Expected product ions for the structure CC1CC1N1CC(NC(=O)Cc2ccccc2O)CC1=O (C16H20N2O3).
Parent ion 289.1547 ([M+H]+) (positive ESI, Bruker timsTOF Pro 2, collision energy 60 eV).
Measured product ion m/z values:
Intense [>30%]: 68.050; 70.065; 77.039; 79.054; 84.044; 96.044; 107.050; 110.097.
CCS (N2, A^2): 167.9
